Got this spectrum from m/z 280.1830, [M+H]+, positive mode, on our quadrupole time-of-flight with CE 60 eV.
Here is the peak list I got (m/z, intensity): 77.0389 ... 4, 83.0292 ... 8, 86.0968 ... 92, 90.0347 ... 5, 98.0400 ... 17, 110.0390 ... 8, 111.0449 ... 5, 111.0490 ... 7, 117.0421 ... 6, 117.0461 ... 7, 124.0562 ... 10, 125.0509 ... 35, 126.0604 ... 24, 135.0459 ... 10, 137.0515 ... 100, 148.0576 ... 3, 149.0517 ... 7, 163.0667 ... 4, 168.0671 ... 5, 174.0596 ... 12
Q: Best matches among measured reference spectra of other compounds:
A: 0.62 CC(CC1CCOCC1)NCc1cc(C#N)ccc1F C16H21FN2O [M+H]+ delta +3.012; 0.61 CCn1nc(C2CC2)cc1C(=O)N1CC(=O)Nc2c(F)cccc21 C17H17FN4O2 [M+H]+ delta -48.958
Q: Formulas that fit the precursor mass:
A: C17H26ClN (+1.2 ppm), C15H22FN3O (+3.7 ppm), C12H26FN3OS (-8.4 ppm); 9 CHNOPSFCl formulas within 10 ppm
Q: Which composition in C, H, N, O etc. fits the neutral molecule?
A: C15H22FN3O
Q: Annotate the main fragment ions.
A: 137.0515 C7H6FN2+, 125.0509 C6H6FN2+, 86.0968 C5H12N+
Q: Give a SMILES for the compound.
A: CC(C)N(C)CC(=O)Nc1c(F)cccc1NC1CC1
